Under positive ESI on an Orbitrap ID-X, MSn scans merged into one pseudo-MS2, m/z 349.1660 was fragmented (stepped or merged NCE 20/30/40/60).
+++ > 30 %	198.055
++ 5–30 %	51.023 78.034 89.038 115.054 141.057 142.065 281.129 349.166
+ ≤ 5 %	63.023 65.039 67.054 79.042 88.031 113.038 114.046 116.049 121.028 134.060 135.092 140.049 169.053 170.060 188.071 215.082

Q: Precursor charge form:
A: [M+H]+
Q: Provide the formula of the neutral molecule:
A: C20H20N4O2
Q: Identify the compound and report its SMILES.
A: O=C(NC1CC(Cn2cccn2)C1)c1ccc(Oc2cccnc2)cc1
